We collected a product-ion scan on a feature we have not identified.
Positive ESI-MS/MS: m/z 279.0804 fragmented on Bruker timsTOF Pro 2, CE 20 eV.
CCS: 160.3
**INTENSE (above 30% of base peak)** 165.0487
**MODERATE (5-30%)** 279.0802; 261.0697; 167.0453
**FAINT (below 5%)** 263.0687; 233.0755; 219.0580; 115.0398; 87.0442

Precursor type [M+H]+; M(neutral) = 279.0804 - 1.0073 = 278.0731 Da.
For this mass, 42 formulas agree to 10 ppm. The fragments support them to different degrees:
C13H14N2O3S +2.2 ppm, 99%
C8H9F3N6O2 -2.8 ppm, 99%
C12H16ClFO4 +3.6 ppm, 99%
Peak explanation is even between C13H14N2O3S and C8H9F3N6O2. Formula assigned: C13H14N2O3S (+2.2 ppm, RDBE 8).
What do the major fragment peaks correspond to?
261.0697 C13H13N2O2S+, loss of water (H2O)
165.0487 C8H9N2S+, loss of C5H6O3
115.0398 C5H7O3+, loss of C8H8N2S
87.0442 C4H7O2+, loss of C9H8N2OS
Substructure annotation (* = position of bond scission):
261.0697 *C(=O)CCCC(=O)Nc1nc2ccc(C)cc2s1
165.0487 *Nc1nc2ccc(C)cc2s1
115.0398 *C(=O)CCCC(=O)O
87.0442 *CCCC(=O)O
Everything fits 4-[(6-methyl-1,3-benzothiazol-2-yl)carbamoyl]butanoic acid, C13H14N2O3S, SMILES Cc1ccc2nc(NC(=O)CCCC(=O)O)sc2c1.
